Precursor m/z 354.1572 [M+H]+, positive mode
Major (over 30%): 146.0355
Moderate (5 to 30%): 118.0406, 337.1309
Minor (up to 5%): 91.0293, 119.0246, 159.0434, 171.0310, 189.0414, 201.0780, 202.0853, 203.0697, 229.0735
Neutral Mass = 353.1488
Formula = C18H19N5O3
Smiles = Cc1cccc(OCC(C)NC(=O)c2ccnc3c(C(N)=O)cnn23)c1
Name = N7-[1-(3-methylphenoxy)propan-2-yl]pyrazolo[1,5-a]pyrimidine-3,7-dicarboxamide
Instrument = Bruker timsTOF Pro 2
Collision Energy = 40 eV
Ccs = 184.8
